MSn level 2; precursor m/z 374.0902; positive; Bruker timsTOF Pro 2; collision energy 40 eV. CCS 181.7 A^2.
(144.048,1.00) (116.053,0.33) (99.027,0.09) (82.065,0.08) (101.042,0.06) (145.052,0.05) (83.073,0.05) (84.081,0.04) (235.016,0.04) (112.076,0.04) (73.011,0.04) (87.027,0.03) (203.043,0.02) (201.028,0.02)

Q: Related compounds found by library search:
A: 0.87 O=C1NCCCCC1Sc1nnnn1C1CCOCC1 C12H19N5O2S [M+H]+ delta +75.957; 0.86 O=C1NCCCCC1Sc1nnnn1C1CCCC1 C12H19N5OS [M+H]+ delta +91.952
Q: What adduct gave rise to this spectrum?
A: [M+H]+
Q: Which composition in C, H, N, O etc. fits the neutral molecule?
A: C14H14F3N5O2S
Q: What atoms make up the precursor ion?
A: C14H15F3N5O2S+
Q: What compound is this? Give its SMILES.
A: O=C1NCCCCC1Sc1nnnn1-c1ccc(OC(F)(F)F)cc1
